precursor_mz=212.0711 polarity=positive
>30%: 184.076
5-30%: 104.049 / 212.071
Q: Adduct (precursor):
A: [M+H-H2O]+
Q: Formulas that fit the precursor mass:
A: C6H11N7OS (-0.8 ppm), C5H13ClFN5O2 (+0.9 ppm), C6H17ClN3O2P (-1.3 ppm), C13H11NO3 (+2.2 ppm), C10H12FNO4 (-2.8 ppm); 8 CHNOPSFCl formulas within 5 ppm
Q: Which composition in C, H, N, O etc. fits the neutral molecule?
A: C13H11NO3
Q: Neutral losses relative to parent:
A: CO (carbon monoxide) to 184.076
Q: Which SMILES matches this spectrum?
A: O=C(O)c1nc(-c2ccccc2)oc1C1CC1
Q: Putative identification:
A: 5-CYCLOPROPYL-2-PHENYL-1,3-OXAZOLE-4-CARBOXYLIC ACID
Q: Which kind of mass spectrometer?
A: Orbitrap ID-X
Q: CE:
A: NCE 20%
